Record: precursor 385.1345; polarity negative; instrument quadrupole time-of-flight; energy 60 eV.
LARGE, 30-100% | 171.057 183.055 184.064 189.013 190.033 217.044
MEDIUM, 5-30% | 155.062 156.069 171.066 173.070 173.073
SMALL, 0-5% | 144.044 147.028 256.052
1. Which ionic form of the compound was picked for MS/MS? [M-H]-
2. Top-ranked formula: C19H22N4O3S
3. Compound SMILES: CCC1(CNC(=O)Nc2nc(-c3ccc4c(c3)CCC(=O)N4)cs2)COC1
